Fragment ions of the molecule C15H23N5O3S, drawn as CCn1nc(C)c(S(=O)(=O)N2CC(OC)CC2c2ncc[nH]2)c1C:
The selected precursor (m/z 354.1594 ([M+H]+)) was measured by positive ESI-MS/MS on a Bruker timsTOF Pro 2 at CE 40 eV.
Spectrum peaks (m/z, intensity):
strong (>30%): 187.0542
medium (5-30%): 171.0595 119.0611
weak (<5%): 139.0872 95.0610 107.0611 164.1187 123.0923
Collision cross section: 177.4
